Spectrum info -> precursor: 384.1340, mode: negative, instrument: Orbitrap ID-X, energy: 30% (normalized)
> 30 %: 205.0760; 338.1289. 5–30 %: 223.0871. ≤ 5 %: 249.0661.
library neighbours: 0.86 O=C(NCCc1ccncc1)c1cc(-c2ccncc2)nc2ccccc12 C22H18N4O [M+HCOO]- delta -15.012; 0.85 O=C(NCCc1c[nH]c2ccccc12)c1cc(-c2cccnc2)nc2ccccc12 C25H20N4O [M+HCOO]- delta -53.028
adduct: [M+HCOO]-
neutral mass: 339.1372
candidate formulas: C9H22ClN9OS (+0.4 ppm), C15H14FN9 (+0.5 ppm), C22H17N3O (-4.0 ppm), C14H18FN5O4 (+4.5 ppm); 22 CHNOPSFCl formulas within 5 ppm
formula: C22H17N3O
fragments: 338.1289 C22H16N3O-, 205.0760 C14H9N2-
neutral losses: CH2O2 (formic acid from the adduct) to 338.1289
groups: amide; benzene ring; pyridine
smiles: Cc1cccc(NC(=O)c2cc(-c3ccncc3)nc3ccccc23)c1
